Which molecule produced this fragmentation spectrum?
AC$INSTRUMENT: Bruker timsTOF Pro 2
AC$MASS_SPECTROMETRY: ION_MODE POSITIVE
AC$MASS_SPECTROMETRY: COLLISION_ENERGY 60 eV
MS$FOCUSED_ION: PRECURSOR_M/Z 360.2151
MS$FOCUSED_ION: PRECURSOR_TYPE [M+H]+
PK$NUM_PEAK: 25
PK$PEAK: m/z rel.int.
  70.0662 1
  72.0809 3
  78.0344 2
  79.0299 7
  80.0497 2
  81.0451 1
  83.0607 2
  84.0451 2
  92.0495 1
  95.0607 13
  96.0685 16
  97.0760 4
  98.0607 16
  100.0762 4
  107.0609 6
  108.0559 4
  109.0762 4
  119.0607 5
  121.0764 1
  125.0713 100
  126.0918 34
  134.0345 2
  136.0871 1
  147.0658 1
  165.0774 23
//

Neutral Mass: 359.2070
Precursor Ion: C17H26N7O2+
Fragments: 165.0774 C7H9N4O+, 126.0918 C7H12NO+, 125.0713 C6H9N2O+
Diagnostic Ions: 100.0762 = methylene-morpholinium
Formula: C17H25N7O2
Rdbe: 9
Groups: amide; tertiary amine; aniline nitrogen; morpholine; pyrazole
Name: 6-({[(2S,3S)-4-ethyl-3-(1-methyl-1H-pyrazol-5-yl)morpholin-2-yl]methyl}amino)-N-methylpyridazine-3-carboxamide
Smiles: c1(NCC2OCCN(CC)C2c2ccnn2C)ccc(C(=O)NC)nn1
